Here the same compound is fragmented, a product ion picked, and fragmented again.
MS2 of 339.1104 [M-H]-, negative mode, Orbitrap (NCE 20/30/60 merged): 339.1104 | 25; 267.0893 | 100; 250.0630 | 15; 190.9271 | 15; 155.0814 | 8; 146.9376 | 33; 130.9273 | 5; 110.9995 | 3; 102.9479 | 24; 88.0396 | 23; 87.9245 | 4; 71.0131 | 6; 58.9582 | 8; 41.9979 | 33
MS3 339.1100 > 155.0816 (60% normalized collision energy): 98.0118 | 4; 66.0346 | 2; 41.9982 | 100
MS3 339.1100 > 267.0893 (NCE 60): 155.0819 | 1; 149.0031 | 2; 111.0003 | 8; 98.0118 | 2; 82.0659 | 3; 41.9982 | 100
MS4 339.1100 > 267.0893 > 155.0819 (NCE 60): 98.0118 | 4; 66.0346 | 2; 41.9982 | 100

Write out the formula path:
C16H20ClN2O4- -(C9H9ClO2)-> C7H11N2O2-
C16H20ClN2O4- -(C3H4O2)-> C13H16ClN2O2- -(C6H5Cl)-> C7H11N2O2-
Proposed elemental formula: C16H21ClN2O4
Canonical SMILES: CC(C)CC(NC(=O)c1ccc(Cl)cc1)C(=O)NCCC(=O)O
